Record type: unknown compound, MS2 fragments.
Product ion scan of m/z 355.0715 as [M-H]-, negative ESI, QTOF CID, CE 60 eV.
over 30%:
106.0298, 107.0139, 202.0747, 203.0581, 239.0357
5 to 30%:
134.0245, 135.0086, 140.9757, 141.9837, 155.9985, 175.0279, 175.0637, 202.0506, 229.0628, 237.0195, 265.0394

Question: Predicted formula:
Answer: C15H17ClN2O6
Question: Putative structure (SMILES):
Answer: COc1cc(C(=O)N2CCCC2C(=O)O)cc(Cl)c1OCC(N)=O
